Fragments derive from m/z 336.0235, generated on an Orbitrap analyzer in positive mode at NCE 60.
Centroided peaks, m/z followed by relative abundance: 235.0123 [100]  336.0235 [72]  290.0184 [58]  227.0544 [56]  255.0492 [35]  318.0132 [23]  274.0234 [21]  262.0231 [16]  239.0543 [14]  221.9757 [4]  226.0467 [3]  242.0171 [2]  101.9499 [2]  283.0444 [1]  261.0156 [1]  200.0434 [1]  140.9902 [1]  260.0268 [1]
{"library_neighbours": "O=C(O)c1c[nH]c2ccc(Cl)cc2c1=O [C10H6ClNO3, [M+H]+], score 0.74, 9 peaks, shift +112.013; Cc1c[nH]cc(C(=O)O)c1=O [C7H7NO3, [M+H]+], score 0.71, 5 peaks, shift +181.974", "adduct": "[M+H]+", "formula": "C16H8ClF2NO3", "precursor_ion": "C16H9ClF2NO3+", "fragments": "318.0132 C16H7ClF2NO2+, 290.0184 C15H7ClF2NO+, 274.0234 C15H7ClF2N+, 262.0231 C14H7ClF2N+, 255.0492 C15H7F2NO+, 239.0543 C15H7F2N+, 227.0544 C14H7F2N+, 221.9757 C10H2ClFNO2+", "neutral_losses": "H2O (water) to 318.0132, CH2O2 (formic acid (or H2O + CO)) to 290.0184", "class": "Phenylquinolines", "smiles": "O=C(O)c1cn(-c2ccc(F)cc2)c2cc(Cl)c(F)cc2c1=O"}
